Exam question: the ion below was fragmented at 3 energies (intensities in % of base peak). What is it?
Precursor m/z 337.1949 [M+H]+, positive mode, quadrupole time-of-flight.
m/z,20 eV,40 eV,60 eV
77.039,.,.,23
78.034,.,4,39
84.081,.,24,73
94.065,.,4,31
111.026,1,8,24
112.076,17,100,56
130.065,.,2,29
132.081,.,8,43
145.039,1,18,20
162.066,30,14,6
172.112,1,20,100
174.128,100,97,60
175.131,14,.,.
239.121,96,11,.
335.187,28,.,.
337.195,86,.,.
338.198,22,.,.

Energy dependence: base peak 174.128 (C12H16N+) at low CE -> 172.112 (C12H14N+) at high CE.
{"formula": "C18H28N2O2S", "smiles": "CC(C)(C)CC(=O)N1CCC(C(=O)NCCc2cccs2)CC1"}
